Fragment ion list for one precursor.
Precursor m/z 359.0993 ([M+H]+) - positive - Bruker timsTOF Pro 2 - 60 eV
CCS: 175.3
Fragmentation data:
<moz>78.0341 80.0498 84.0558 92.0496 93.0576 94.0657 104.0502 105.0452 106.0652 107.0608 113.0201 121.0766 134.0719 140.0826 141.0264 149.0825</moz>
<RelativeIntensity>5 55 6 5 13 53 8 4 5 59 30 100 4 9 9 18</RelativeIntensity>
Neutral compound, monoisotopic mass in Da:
358.0911
Molecular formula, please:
C14H16F2N4O3S
What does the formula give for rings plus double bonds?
8
What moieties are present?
methoxy, sulfonamide, benzene ring, pyrrolidine, aryl fluoride
Which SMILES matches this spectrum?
COC1CN(S(=O)(=O)c2cccc(F)c2F)CC1c1cn(C)nn1
